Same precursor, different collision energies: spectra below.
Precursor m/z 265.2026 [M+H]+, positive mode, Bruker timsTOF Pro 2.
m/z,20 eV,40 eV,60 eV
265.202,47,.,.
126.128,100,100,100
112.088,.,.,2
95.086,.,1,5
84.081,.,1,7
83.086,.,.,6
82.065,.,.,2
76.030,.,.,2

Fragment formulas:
126.128 C8H16N+
Q: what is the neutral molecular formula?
C14H24N4O
Structure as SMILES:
Cc1cc(NC(=O)CN2CCCCCCC2)n(C)n1
What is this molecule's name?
2-(azocan-1-yl)-N-(1,3-dimethyl-1H-pyrazol-5-yl)acetamide
